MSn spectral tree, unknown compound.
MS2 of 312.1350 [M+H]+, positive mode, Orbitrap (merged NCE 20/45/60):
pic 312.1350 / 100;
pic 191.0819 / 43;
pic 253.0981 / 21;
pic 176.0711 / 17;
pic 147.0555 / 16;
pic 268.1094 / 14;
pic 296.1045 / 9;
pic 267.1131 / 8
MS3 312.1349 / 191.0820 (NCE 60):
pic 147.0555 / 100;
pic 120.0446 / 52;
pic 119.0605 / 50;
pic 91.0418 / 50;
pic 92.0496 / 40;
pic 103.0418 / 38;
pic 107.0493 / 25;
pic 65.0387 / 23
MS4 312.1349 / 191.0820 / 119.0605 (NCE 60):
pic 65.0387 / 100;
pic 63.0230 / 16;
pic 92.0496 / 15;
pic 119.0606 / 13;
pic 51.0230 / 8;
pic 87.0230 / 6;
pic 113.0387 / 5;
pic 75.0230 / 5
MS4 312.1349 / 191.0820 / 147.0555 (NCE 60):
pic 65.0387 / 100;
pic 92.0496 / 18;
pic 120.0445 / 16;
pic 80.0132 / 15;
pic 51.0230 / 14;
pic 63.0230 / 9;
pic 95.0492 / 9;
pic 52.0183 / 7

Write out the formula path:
C17H18N3O3+, minus C7H7NO gives C10H11N2O2+, minus C3H4O2 gives C7H7N2+
C17H18N3O3+, minus C7H7NO gives C10H11N2O2+, minus C2H4O gives C8H7N2O+
- What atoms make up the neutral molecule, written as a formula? C17H17N3O3
- Chemical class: Benzodiazepines
- What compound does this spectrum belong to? CFM-2
- Elucidated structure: COc1cc2c(cc1OC)C(c1ccc(N)cc1)=NNC(=O)C2
